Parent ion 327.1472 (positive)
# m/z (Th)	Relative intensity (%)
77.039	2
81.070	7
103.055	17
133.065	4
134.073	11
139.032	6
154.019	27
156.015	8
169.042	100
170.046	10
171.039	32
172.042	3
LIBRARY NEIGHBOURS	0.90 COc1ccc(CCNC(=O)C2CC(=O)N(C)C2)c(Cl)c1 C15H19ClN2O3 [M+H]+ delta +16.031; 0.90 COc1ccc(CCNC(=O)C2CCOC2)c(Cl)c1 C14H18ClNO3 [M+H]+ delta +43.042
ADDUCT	[M+H]+
CANDIDATE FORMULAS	C16H23ClN2O3 (+0.6 ppm), C11H20F2N4O5 (-0.8 ppm), C15H23N2O4P (+1.2 ppm), C12H19ClN8O (+8.9 ppm); 44 CHNOPSFCl formulas within 10 ppm
FORMULA	C16H23ClN2O3
FRAGMENTS	169.042 C9H10ClO+, 154.019 C8H7ClO+, 139.032 C8H8Cl+, 133.065 C9H9O+, 103.055 C8H7+, 81.070 C6H9+
DIAGNOSTIC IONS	77.039 = phenyl
GROUPS	alcohol; methoxy; urea; benzene ring; aryl chloride
SMILES	COc1ccc(Cl)cc1CCNC(=O)NC1CCC(O)CC1
NAME	3-[2-(5-chloro-2-methoxyphenyl)ethyl]-1-(4-hydroxycyclohexyl)urea
INSTRUMENT	Bruker timsTOF Pro 2
COLLISION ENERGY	40 eV
CCS	179.5
